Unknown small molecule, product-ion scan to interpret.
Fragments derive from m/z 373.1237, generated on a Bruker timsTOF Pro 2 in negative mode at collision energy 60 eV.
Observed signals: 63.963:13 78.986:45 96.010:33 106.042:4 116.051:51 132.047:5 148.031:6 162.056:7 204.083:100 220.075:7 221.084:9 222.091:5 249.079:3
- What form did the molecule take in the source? [M-H]-
- Formula: C19H22N2O4S
- Suggested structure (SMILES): O=C(NC(C(=O)N(C)C)c1ccccc1)c1ccc(C)c(S(C)(=O)=O)c1
